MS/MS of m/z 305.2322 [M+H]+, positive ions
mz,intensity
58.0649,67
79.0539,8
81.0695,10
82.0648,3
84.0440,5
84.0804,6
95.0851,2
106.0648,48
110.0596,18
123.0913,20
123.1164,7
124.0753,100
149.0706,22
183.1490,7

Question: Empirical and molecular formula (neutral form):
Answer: C17H28N4O
Question: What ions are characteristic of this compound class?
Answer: 84.0804 = tetrahydropyridinium (piperidine type)
Question: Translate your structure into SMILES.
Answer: Cc1cccnc1CNC(=O)NC1CC(C)(C)NC(C)(C)C1
Question: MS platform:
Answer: Orbitrap ID-X
Question: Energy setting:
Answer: NCE 60%
